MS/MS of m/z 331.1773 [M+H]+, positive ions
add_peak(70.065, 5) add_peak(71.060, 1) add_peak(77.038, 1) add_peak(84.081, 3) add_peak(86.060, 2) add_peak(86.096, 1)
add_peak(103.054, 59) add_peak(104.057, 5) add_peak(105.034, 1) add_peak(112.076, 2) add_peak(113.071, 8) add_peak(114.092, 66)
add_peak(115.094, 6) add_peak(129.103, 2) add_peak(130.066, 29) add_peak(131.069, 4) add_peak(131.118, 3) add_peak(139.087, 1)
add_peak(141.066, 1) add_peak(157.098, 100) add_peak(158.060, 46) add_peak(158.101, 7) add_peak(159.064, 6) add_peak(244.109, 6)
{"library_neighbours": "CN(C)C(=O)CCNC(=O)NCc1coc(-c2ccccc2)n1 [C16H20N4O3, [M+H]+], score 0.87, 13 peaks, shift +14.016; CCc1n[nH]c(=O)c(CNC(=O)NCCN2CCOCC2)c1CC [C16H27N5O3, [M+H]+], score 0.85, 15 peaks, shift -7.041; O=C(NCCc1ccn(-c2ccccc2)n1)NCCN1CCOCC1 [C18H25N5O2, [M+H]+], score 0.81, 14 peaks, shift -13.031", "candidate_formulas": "C17H22N4O3 (+2.5 ppm), C13H26F3N2O2P (+4.9 ppm), C17H22F4N2 (-5.7 ppm), C14H28F2O4S (+7.2 ppm), C10H27N4O6P (+9.7 ppm); 39 CHNOPSFCl formulas within 10 ppm", "formula": "C17H22N4O3", "smiles": "C(=O)(NCCN1CCOCC1)NCc1coc(-c2ccccc2)n1", "instrument": "Bruker timsTOF Pro 2", "collision_energy": "40 eV", "ccs": "180.0"}
